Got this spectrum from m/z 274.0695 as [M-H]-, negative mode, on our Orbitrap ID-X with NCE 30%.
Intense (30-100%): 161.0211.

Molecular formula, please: C12H12F3NO3
Can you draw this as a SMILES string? O=C(O)c1cc(C(F)(F)F)ccc1N1CCOCC1
